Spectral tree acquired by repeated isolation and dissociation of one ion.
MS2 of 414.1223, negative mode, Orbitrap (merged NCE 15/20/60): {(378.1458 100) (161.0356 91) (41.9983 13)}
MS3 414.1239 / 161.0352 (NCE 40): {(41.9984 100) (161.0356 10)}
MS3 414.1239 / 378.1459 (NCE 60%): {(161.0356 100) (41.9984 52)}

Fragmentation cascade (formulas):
C21H21ClN3O4-, minus C13H16ClNO2 gives C8H5N2O2-
C21H21ClN3O4-, minus ClH gives C21H20N3O4-
- Which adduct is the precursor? [M+Cl]-
- Formula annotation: C21H21N3O4
- Proposed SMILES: COc1cccc(C2(NC(=O)CCn3c(=O)[nH]c(=O)c4ccccc43)CC2)c1
